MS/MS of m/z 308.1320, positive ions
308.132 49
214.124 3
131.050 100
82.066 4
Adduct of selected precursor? [M+H]+. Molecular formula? C16H21NO3S. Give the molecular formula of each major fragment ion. 214.124 C14H16NO+, 131.050 C9H7O+, 82.066 C5H8N+. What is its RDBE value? 7. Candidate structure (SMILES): CCS(=O)(=O)C1CCN(Cc2coc3ccccc23)CC1. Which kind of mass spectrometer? Bruker timsTOF Pro 2. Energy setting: 20 eV. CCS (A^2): 168.5.
